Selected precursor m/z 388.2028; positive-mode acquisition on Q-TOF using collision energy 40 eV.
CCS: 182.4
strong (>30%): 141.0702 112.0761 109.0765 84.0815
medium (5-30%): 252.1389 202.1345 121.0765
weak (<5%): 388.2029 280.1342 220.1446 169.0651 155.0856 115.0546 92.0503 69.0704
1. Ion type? [M+H]+
2. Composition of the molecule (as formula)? C24H25N3O2
3. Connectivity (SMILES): Cc1cccc(NC(=O)C2CCCN(C(=O)Cc3cccc4ccccc34)C2)n1
